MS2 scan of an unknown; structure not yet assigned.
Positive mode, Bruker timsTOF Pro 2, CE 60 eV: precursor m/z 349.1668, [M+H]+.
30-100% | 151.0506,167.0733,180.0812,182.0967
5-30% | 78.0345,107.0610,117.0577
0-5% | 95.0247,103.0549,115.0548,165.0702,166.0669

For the [M+H]+ case the neutral comes to 349.1668 - 1.0073 = 348.1595 Da.
Accurate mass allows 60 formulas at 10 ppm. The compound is C20H20N4O2 (+2.6 ppm, 13 rings plus double bonds).
Identify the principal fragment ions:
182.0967 C13H12N+, loss of C7H9N3O2
180.0812 C13H10N+, loss of C7H11N3O2
151.0506 C7H7N2O2+, loss of C13H14N2
117.0577 C8H7N+, loss of C12H14N3O2
107.0610 C6H7N2+, loss of C14H14N2O2
95.0247 C4H3N2O+, loss of C16H18N2O
78.0345 C5H4N+, loss of C15H17N3O2
Rough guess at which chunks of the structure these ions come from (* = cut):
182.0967 *C(Cc1ccccc1)c1ccccn1
180.0812 *C(Cc1ccccc1)c1ccccn1
151.0506 *C(=O)c1cc2n(n1)CCCO2
117.0577 *NC(*)Cc1ccccc1
Spectrum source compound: O=C(NC(Cc1ccccc1)c1ccccn1)c1cc2n(n1)CCCO2, C20H20N4O2.
